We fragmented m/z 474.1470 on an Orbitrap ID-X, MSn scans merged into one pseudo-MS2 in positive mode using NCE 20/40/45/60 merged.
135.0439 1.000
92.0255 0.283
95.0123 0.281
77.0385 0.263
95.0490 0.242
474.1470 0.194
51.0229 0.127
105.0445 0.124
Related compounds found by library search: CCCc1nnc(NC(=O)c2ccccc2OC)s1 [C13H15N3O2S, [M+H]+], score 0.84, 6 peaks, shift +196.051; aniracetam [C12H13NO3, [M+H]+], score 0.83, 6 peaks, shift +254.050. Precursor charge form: [M+H]+. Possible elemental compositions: C13H28ClN9O4S2 (+0.6 ppm), C19H34ClFNO3PS2 (+1.5 ppm), C26H23N3O4S (-2.5 ppm); 161 CHNOPSFCl formulas within 5 ppm. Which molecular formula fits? C26H23N3O4S. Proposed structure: COc1ccc(C(=O)c2sc(N3CCN(C(=O)c4ccco4)CC3)nc2-c2ccccc2)cc1.
